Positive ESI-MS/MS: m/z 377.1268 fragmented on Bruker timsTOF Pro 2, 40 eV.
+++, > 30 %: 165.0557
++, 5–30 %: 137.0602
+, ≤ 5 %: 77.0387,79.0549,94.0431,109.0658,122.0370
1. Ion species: [M+H]+
2. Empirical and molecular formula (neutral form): C19H21ClN2O4
3. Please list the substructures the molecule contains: amide, methoxy, benzene ring, aryl chloride
4. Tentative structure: COc1ccc(C(=O)NCC(=O)NCc2cc(Cl)ccc2C)cc1OC
